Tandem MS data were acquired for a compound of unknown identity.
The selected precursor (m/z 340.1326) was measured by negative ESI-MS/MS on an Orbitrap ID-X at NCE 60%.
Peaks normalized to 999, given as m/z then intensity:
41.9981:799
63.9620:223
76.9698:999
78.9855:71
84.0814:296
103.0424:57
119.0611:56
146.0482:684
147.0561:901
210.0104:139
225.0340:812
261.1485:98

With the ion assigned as [M-H]-, the free molecule has mass 340.1326 + 1.0073 = 341.1399.
How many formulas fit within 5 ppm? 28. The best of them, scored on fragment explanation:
C16H16FN7O -0.5 ppm, 70%
C15H23N3O4S -3.1 ppm, 100%
C13H17F2N7O2 -3.8 ppm, 70%
C11H19N9O2S +4.8 ppm, 80%
A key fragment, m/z 225.0340, matches C9H9N2O3S- derived from C15H23N3O4S and has no counterpart in C11H19N9O2S.
Most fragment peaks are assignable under C15H23N3O4S, so it is kept (-3.1 ppm, RDBE 6).
Can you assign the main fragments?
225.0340 C9H9N2O3S-, loss of C6H13NO
147.0561 C8H7N2O-, loss of C7H15NO3S
146.0482 C8H6N2O-, loss of C7H16NO3S
76.9698 CHO2S-, loss of C14H21N3O2
41.9981 CNO-, loss of C14H22N2O3S; cyanate
Explained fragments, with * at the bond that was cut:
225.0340 *C(=O)NCc1cccc(NS(C)(=O)=O)c1
147.0561 *Nc1cccc(CNC(*)=O)c1
146.0482 *Nc1cccc(CNC(*)=O)c1
76.9698 *S(C)(=O)=O
Record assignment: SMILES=CC1CN(C(=O)NCc2cccc(NS(C)(=O)=O)c2)CCCO1; formula=C15H23N3O4S
